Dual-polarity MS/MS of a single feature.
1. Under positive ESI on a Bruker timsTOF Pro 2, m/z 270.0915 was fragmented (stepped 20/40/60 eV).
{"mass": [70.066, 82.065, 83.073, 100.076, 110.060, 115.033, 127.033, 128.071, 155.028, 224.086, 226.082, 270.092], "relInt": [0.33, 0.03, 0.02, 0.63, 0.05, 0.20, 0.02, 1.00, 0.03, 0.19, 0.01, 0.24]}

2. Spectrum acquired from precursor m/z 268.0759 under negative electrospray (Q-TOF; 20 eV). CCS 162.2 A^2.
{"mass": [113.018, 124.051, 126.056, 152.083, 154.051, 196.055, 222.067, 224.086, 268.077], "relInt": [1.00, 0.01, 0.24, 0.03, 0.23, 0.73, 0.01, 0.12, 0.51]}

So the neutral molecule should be 269.0842 from 270.0915 as [M+H]+, 269.0832 from 268.0759 as [M-H]-.
MolecularFormula: C11H15N3O3S
Assign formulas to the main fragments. from the [M+H]+ precursor, 224.086 C10H14N3OS+, 128.071 C6H10NO2+, 115.033 C4H7N2S+, 100.076 C5H10NO+, 70.066 C4H8N+
Structure, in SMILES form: Cc1csc(NC(=O)CN2CCCC2C(=O)O)n1
What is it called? 1-{[(4-methyl-1,3-thiazol-2-yl)carbamoyl]methyl}pyrrolidine-2-carboxylic acid
